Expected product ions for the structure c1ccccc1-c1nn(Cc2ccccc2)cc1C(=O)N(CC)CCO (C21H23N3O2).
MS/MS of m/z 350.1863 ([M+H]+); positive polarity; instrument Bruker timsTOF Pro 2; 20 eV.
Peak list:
91.0544:92
171.0553:37
180.1386:48
235.1231:59
261.1027:999
350.1868:419
Ion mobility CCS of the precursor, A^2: 187.3
